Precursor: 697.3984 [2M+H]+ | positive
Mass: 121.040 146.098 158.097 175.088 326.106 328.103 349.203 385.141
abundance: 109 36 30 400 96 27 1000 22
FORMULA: C21H24N4O
RDBE: 12
SMILES: Cc1cccc2c(CCNC(=O)c3ccc(NCC4CC4)nc3)c[nH]c12
INSTRUMENT: Bruker timsTOF Pro 2
COLLISION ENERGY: stepped 20/40/60 eV
CCS: 262.7
